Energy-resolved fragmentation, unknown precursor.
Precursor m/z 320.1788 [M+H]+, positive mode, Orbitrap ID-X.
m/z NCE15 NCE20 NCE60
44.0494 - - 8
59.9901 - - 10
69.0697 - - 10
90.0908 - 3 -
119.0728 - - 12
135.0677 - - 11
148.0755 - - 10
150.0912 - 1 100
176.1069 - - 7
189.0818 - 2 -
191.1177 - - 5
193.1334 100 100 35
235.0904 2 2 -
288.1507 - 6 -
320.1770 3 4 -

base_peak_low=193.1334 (C11H17N2O+); base_peak_high=150.0912 (C9H12NO+)
- Fragment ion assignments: 193.1334 C11H17N2O+; 150.0912 C9H12NO+; 135.0677 C8H9NO+; 119.0728 C8H9N+; 69.0697 C5H9+; 59.9901 CH2NS+
- What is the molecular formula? C17H25N3OS
- Enter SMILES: COc1cccc(N2CCN(C(=S)NC3CCCC3)CC2)c1
